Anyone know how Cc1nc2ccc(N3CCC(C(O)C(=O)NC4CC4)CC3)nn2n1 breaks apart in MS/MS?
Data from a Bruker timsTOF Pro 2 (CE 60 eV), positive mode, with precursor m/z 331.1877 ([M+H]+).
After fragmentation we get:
135.0669 (100, C6H7N4+), 246.1353 (20, C12H16N5O+), 162.0774 (12, C7H8N5+), 150.0917 (9, C9H12NO+), 95.0477 (7, C6H7O+), 94.0400 (6), 216.1248 (6, C11H14N5+), 176.1068 (5)
CCS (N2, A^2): 186.5
